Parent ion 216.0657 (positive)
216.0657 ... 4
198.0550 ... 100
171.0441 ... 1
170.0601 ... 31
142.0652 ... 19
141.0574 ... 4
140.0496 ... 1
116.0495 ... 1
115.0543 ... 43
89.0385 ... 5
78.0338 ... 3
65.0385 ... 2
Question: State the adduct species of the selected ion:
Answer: [M+H]+
Question: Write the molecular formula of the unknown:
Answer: C12H9NO3
Question: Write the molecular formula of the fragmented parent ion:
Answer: C12H10NO3+
Question: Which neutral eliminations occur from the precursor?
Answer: H2O (water) to 198.0550; CH2O2 (formic acid (or H2O + CO)) to 170.0601
Question: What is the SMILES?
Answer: O=C(O)c1ncccc1Oc1ccccc1
Question: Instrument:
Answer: Orbitrap ID-X, MSn scans merged into one pseudo-MS2
Question: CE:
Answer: stepped or merged NCE 15/20/40/60
